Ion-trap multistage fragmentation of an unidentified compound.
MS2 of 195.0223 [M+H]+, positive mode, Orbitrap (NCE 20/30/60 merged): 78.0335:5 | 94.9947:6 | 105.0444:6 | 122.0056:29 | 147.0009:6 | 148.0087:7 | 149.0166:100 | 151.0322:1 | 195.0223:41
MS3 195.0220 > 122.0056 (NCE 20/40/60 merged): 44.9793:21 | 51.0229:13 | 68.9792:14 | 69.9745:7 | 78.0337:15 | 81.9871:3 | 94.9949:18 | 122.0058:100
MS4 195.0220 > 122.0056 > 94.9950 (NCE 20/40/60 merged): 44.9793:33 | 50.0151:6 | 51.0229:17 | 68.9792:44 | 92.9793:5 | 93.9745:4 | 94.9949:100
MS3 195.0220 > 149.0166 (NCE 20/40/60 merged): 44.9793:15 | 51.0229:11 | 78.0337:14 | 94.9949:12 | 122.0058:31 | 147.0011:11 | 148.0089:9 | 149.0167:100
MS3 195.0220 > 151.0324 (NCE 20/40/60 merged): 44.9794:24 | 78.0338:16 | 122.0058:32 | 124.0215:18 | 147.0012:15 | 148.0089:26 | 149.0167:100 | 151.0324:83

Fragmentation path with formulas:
C8H7N2O2S+ -(CH2O2)-> C7H5N2S+
C8H7N2O2S+ -(CO2)-> C7H7N2S+
Formula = C8H6N2O2S
Smiles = s1cc(C)c2ncnc(C(=O)O)c12
